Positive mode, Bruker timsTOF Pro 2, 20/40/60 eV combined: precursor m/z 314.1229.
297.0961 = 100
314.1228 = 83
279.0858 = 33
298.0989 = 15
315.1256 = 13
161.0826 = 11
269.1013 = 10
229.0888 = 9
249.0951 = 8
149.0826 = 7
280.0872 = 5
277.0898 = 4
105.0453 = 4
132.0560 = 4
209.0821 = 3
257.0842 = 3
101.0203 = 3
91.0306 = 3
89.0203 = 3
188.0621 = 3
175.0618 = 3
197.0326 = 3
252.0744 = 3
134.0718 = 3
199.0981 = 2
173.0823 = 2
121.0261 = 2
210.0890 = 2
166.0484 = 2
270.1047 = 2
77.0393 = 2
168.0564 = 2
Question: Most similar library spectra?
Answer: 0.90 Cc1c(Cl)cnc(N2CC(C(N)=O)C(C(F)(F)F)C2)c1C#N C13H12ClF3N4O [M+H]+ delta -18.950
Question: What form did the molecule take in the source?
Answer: [M+H]+
Question: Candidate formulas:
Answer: C13H14F3N5O (+1.8 ppm), C15H15N5O3 (-6.0 ppm), C8H21ClN7O2P (-8.5 ppm), C15H17F2NO4 (+9.8 ppm); 37 CHNOPSFCl formulas within 10 ppm
Question: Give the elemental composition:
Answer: C13H14F3N5O
Question: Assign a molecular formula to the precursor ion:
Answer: C13H15F3N5O+
Question: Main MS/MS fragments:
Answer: 297.0961 C13H12F3N4O+, 279.0858 C13H10F3N4+, 161.0826 C8H9N4+
Question: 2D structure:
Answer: Cc1nnc(N2CC(C(N)=O)C(C(F)(F)F)C2)c(C#N)c1C
